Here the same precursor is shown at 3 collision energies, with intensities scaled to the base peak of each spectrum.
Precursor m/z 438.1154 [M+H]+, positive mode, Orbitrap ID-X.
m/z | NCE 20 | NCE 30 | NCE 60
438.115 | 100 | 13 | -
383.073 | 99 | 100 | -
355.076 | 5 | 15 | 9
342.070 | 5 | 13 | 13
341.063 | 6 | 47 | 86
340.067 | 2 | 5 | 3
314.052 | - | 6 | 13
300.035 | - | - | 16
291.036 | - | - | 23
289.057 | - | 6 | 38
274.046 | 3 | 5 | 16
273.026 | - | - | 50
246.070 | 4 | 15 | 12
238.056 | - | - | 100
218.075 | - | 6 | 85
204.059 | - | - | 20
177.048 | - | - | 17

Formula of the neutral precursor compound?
C22H20ClN5OS
Propose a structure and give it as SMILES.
C#CCNC(=O)CC1N=C(c2ccc(Cl)cc2)c2c(sc(C)c2C)-n2c(C)nnc21
Molecule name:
(+)-JQ1 PA
